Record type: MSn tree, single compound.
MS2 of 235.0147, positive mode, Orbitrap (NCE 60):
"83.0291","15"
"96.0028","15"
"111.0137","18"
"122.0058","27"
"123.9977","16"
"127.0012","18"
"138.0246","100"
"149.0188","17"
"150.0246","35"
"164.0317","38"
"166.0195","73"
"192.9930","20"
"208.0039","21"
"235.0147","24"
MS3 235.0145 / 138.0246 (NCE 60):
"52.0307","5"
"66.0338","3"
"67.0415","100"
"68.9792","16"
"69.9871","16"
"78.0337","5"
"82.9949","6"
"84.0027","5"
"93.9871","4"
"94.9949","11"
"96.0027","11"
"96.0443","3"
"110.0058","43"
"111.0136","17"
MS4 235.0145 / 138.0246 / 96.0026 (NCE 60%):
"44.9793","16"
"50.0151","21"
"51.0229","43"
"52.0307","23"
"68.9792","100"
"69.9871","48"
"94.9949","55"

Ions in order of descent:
C8H6F3N2OS+, minus C2F3O gives C6H6N2S+, minus CH2N2 gives C5H4S+
Ion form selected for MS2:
[M+H]+
Molecular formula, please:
C8H5F3N2OS
Compound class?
Organoheterocyclic compounds / Benzothiazoles
Inferred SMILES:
O(c1ccc2nc(N)sc2c1)C(F)(F)F
Common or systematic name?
riluzole
